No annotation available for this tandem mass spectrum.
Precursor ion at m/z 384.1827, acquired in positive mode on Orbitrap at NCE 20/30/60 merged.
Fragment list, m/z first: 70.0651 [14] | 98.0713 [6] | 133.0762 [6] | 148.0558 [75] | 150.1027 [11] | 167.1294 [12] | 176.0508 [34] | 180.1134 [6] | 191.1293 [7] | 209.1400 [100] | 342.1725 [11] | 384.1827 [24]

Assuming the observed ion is [M+H]+, M is 384.1827 - 1.0073 = 383.1754 Da.
Taking C20H22FN5O2 from the 33 candidates at 5 ppm (-0.9 ppm error, RDBE 12).
Explaining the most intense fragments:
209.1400 C10H17N4O+, loss of C10H6FNO
176.0508 C10H7FNO+, loss of C10H16N4O
167.1294 C8H15N4+, loss of C12H8FNO2
148.0558 C9H7FN+, loss of C11H16N4O2
70.0651 C4H8N+, loss of C16H15FN4O2
Which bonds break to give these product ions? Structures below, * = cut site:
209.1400 *N1CCCC(c2[nH]ncc2NC(C)=O)C1
176.0508 *C(=O)Cc1c[nH]c2cc(F)ccc12
167.1294 *Nc1cn[nH]c1C1CCCN(*)C1
148.0558 *Cc1c[nH]c2cc(F)ccc12
Confirmed: CC(=O)Nc1cn[nH]c1C1CCCN(C(=O)Cc2c[nH]c3cc(F)ccc23)C1 (C20H22FN5O2).
